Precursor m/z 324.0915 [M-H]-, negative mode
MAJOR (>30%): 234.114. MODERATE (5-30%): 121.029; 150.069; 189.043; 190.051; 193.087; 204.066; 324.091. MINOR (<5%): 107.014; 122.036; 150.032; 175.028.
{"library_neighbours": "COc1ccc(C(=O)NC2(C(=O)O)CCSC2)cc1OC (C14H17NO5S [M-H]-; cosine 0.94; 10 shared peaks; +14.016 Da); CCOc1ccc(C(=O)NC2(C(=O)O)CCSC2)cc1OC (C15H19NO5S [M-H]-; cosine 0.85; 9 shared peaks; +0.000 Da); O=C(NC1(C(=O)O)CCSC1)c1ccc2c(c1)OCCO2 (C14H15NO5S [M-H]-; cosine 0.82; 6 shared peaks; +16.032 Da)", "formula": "C15H19NO5S", "groups": "carboxylic acid; amide; methoxy; thioether; benzene ring", "smiles": "CCOc1cc(C(=O)NC2(C(=O)O)CCSC2)ccc1OC", "instrument": "Bruker timsTOF Pro 2", "collision_energy": "20/40/60 eV combined", "ccs": "183.8"}
